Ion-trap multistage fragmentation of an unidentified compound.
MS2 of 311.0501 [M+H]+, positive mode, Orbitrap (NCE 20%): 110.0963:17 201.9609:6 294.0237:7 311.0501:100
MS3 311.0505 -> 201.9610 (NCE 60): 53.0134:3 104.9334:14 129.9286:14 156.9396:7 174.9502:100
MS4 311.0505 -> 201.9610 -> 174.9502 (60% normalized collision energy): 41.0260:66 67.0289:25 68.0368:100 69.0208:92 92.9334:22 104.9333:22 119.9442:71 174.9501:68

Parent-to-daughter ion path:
C12H16BrN4O+ -(C7H11N)-> C5H5BrN3O+ -(CHN)-> C4H4BrN2O+
Q: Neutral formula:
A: C12H15BrN4O
Q: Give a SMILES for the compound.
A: O=C(NC12CCCC1NCC2)c1ncc(Br)cn1
